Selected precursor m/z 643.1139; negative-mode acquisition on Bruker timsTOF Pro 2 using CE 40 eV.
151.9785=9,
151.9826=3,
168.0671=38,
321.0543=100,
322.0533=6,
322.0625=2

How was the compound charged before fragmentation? [2M-H]-. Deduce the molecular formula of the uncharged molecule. C12H13F3N2O3S. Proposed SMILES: O=C(NC1CCC(C(=O)O)CC1)c1ncsc1C(F)(F)F. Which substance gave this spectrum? 4-[5-(trifluoromethyl)-1,3-thiazole-4-amido]cyclohexane-1-carboxylic acid.
